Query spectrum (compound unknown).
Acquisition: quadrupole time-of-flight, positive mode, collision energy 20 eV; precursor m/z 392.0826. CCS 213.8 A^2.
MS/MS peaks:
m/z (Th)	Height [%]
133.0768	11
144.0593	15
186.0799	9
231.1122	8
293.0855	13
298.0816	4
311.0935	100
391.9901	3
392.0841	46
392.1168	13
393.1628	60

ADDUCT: [M+H]+
FORMULA: C18H18ClN3O3S
SMILES: NS(=O)(=O)N1CCc2ccc(NC(=O)C3CC3c3cccc(Cl)c3)cc21
